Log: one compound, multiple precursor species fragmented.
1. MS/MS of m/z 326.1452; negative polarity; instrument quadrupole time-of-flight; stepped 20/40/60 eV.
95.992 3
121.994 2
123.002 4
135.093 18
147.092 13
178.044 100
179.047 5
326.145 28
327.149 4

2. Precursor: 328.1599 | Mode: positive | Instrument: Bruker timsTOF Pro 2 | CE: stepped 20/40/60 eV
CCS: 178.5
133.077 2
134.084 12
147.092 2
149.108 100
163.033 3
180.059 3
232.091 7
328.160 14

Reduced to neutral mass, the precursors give 327.1525 from 326.1452 as [M-H]-; 327.1526 from 328.1599 as [M+H]+.
1. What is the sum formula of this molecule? C17H21N5S
2. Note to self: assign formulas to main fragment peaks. from the [M-H]- precursor, 178.044 C8H8N3S-, 147.092 C9H11N2-, 135.093 C8H11N2-
3. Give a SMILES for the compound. CCc1nc(N2CCCC2c2nc(C)c(C)[nH]2)c2ccsc2n1
